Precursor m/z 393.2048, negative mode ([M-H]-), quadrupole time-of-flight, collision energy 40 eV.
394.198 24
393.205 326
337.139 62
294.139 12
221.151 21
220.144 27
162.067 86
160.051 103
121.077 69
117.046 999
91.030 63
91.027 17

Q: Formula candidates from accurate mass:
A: C15H31ClF4N4O (-0.4 ppm), C21H26N6O2 (+0.9 ppm), C15H28F2N6O4 (-4.9 ppm); 66 CHNOPSFCl formulas within 10 ppm
Q: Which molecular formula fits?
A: C21H26N6O2
Q: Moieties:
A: amide, lactam, pyridine, imidazole, pyrazole
Q: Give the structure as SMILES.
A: Cn1cc(C2C(CNC(=O)c3ccn4cncc4c3)CC(=O)N2C(C)(C)C)cn1
